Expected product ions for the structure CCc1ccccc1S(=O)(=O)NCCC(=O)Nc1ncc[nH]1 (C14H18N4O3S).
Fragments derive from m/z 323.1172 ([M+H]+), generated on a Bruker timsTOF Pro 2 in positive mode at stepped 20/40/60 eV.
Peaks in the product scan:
{"peaks": [[77.0397, 6, "C6H5+"], [79.0552, 6, "C6H7+"], [84.0565, 77, "C3H6N3+"], [96.0564, 7, "C4H6N3+"], [103.0552, 6, "C8H7+"], [105.0706, 25, "C8H9+"], [108.0563, 4, "C5H6N3+"], [110.0356, 16, "C4H4N3O+"], [138.0668, 8, "C6H8N3O+"], [169.0324, 3, "C8H9O2S+"], [198.0591, 5, "C9H12NO2S+"], [323.1179, 100, "C14H19N4O3S+"]]}
